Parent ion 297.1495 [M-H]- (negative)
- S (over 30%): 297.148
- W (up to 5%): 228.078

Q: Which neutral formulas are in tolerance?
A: C19H22O3 (-0.4 ppm), C11H24ClFN4O2 (-1.4 ppm), C14H23ClN4O (+2.5 ppm), C13H23N4O2P (+3.1 ppm); 15 CHNOPSFCl formulas within 5 ppm
Q: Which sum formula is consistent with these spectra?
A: C19H22O3
Q: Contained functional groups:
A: phenol; benzene ring; prenyl
Q: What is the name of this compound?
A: 8-geranylumbelliferone
Q: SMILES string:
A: CC(C)=CCCC(C)=CCc1c(O)ccc2ccc(=O)oc12
Q: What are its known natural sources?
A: Atalantia buxifolia, Boronia lanceolata, Boronia inornata
Q: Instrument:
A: Orbitrap ID-X
Q: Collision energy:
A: NCE 20%
